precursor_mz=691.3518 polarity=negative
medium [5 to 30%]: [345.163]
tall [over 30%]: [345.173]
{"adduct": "[2M-H]-", "formula": "C21H22N4O", "precursor_ion": "C42H43N8O2-", "instrument": "Bruker timsTOF Pro 2", "collision_energy": "20 eV", "ccs": "266.0"}
